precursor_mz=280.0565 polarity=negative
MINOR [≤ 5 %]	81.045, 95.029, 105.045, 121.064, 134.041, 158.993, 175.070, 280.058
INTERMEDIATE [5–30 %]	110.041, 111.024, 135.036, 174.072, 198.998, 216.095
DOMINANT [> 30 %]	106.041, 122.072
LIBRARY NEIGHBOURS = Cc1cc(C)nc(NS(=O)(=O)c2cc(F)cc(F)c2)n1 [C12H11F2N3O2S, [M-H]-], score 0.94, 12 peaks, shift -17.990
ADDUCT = [M-H]-
CANDIDATE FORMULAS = C12H12FN3O2S (+1.2 ppm), C5H15ClF2N5O2P (+6.3 ppm), C12H7N7O2 (-8.3 ppm); 39 CHNOPSFCl formulas within 10 ppm
FORMULA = C12H12FN3O2S
FRAGMENTS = 122.072 C6H8N3-, 106.041 C5H4N3-, 105.045 C6H5N2-
RDBE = 8
SMILES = Cc1cc(C)nc(NS(=O)(=O)c2cccc(F)c2)n1
NAME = N-(4,6-dimethylpyrimidin-2-yl)-3-fluorobenzene-1-sulfonamide
INSTRUMENT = Bruker timsTOF Pro 2
COLLISION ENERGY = 40 eV
CCS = 160.0
